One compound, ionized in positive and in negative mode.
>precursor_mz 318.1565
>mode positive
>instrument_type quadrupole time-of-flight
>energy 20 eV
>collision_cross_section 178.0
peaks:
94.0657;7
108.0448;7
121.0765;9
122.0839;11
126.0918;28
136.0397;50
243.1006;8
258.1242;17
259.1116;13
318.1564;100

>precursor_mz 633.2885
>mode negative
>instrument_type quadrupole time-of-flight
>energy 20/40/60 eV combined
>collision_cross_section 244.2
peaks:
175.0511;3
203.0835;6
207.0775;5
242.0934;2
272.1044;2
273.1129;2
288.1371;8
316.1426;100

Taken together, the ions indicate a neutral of 317.1492 from 318.1565 as [M+H]+; 317.1479 from 633.2885 as [2M-H]-.
Give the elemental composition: C15H19N5O3
What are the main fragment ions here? from the [2M-H]- precursor, 316.1426 C15H18N5O3-, 207.0775 C10H11N2O3-, 203.0835 C11H11N2O2-, 175.0511 C9H7N2O2-
Resolved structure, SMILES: COC1CN(C(=O)c2cc(C)nc(O)c2)CC1c1cn(C)nn1
